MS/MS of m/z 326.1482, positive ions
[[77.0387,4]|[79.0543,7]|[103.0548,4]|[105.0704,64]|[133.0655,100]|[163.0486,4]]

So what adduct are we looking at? [M+H]+
Formula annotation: C16H18F3N3O
Please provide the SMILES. O=C(c1cccc(C)c1C)N(C)Cc1nccn1CC(F)(F)F
Name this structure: N,2,3-trimethyl-N-{[1-(2,2,2-trifluoroethyl)-1H-imidazol-2-yl]methyl}benzamide
Which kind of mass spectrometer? Bruker timsTOF Pro 2
Which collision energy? 40 eV
Collision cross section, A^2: 171.7
